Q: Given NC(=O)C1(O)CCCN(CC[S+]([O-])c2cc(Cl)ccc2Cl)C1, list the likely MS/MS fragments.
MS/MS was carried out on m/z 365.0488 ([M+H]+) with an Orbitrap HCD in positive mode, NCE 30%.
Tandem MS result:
126.078 22
126.091 6
153.102 4
171.113 100
